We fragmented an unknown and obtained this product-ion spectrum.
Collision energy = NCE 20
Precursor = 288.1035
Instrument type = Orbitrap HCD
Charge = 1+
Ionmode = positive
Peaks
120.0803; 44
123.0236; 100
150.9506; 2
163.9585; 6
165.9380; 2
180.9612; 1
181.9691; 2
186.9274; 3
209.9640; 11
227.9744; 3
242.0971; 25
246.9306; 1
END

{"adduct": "[M+H]+", "formula": "C16H14FNO3", "smiles": "O=C(NC(Cc1ccccc1)C(=O)O)c1ccc(F)cc1"}
